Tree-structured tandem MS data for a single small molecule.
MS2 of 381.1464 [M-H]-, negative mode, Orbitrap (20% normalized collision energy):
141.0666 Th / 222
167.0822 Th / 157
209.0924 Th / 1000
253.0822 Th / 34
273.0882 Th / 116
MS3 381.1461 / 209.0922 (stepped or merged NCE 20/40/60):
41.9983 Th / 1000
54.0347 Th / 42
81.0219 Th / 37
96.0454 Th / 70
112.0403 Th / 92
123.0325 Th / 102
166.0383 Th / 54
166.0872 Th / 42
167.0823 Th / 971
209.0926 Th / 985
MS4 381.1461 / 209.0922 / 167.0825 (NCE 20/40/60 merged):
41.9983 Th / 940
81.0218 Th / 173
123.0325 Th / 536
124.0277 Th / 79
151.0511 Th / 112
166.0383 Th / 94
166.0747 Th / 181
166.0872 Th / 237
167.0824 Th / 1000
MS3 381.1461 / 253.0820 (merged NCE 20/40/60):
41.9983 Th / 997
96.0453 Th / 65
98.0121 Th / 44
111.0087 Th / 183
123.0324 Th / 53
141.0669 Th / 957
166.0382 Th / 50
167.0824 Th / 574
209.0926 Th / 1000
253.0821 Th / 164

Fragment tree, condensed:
C18H22FN2O6-, minus C8H9FO3 gives C10H13N2O3-, minus C2H2O gives C8H11N2O2-
C18H22FN2O6-, minus C7H9FO gives C11H13N2O5-
Formula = C18H23FN2O6
Smiles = CC(C)C(NC(=O)OCc1ccccc1)C(=O)NC(CC(=O)O)C(=O)CF
